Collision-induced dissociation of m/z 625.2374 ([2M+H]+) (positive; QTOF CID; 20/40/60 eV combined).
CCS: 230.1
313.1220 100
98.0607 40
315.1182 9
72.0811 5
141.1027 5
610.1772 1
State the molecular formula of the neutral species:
C14H20N2O4S
Deduce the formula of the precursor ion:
C28H41N4O8S2+
Key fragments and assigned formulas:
141.1027 C7H13N2O+, 98.0607 C5H8NO+, 72.0811 C4H10N+
Calculate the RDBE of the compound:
6
Predicted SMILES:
S(C)(=O)(=O)c1ccc(OCCNC(=O)N2CCCC2)cc1
